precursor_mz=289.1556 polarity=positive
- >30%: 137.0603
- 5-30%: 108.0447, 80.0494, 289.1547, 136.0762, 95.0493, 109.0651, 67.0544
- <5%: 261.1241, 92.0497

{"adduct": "[M+H]+", "formula": "C16H20N2O3", "fragments": "137.0603 C8H9O2+, 108.0447 C6H6NO+, 80.0494 C5H6N+", "smiles": "CCOc1ncccc1CNC(=O)c1c(C)oc(C)c1C", "instrument": "Bruker timsTOF Pro 2", "collision_energy": "stepped 20/40/60 eV", "ccs": "172.7"}
